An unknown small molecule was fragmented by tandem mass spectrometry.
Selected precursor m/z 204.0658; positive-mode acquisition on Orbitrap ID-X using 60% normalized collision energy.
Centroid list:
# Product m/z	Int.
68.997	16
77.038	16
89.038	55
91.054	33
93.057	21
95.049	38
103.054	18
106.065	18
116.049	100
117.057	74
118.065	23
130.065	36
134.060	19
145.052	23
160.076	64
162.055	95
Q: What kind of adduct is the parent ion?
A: [M+H]+
Q: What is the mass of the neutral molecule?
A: 203.0582
Q: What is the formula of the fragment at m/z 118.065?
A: C8H8N+
Q: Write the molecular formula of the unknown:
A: C11H9NO3
Q: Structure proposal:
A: Cn1c(C(=O)O)cc(=O)c2ccccc21
Q: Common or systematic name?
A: 1-Methyl-4-oxo-1,4-dihydroquinoline-2-carboxylic acid
